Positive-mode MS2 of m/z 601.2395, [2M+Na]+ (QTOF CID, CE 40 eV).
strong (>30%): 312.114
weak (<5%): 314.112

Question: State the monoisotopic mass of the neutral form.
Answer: 289.1249
Question: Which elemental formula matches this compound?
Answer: C15H19N3OS
Question: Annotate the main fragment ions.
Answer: 312.114 C15H19N3NaOS+
